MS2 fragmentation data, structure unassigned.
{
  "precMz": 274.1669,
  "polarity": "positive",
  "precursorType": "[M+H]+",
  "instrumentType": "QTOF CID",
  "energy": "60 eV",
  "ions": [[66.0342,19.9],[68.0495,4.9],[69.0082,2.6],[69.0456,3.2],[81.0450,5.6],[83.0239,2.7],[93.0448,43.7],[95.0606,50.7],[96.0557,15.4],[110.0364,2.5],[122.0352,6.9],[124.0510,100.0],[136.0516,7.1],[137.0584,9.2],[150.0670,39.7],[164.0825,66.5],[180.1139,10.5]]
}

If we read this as [M+H]+, the neutral should be 274.1669 - 1.0073 = 273.1596 Da.
Formula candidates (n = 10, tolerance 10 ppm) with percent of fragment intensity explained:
C11H20FN5O2 -1.8 ppm, 69%
C14H19N5O +2.4 ppm, 99%
C12H24N3O2P -3.6 ppm, 69%
C14H19N5O accounts for the largest share of fragment intensity and is selected (+2.4 ppm, RDBE 8).
Can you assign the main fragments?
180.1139 C9H14N3O+, loss of C5H6N2
164.0825 C8H10N3O+, loss of C6H10N2
137.0584 C6H7N3O+, loss of C8H13N2
136.0516 C6H6N3O+, loss of C8H14N2
124.0510 C5H6N3O+, loss of C9H14N2
96.0557 C4H6N3+, loss of C10H14N2O
95.0606 C5H7N2+, loss of C9H13N3O
93.0448 C5H5N2+, loss of C9H15N3O
66.0342 C4H4N+, loss of C10H16N4O
Solution: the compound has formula C14H19N5O and SMILES c1nc(C)cnc1C(=O)Nc1cc(C(C)(C)C)nn1C.
